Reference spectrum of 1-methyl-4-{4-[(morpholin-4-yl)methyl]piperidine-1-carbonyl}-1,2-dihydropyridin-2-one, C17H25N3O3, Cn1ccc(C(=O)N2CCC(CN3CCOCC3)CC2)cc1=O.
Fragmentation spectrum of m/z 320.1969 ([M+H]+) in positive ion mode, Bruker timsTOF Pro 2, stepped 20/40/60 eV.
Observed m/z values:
67.018 2 C4H3O+
78.034 6 C5H4N+
80.050 30 C5H6N+
100.076 4 C5H10NO+
108.045 26 C6H6NO+
136.040 78 C7H6NO2+
233.129 43 C13H17N2O2+
320.197 100 C17H26N3O3+
